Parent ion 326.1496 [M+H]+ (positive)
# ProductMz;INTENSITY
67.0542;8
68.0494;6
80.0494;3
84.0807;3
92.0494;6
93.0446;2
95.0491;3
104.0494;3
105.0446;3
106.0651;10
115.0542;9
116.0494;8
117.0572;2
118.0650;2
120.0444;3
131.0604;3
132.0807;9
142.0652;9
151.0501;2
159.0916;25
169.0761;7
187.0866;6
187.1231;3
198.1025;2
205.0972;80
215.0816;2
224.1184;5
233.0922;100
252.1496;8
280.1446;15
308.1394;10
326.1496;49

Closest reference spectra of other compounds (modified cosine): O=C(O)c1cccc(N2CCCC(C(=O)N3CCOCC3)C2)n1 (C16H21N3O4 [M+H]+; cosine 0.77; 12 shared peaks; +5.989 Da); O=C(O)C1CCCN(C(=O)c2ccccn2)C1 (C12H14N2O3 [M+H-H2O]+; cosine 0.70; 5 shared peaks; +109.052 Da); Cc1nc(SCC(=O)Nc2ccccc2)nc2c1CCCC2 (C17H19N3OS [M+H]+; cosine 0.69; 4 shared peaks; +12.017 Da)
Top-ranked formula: C18H19N3O3
Best-matching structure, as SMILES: O=C(O)c1cccc(N2CCCC(C(=O)Nc3ccccc3)C2)n1
Structure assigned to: 6-[3-(phenylcarbamoyl)piperidin-1-yl]pyridine-2-carboxylic acid
MS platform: Orbitrap ID-X
CE: merged NCE 20/30/60
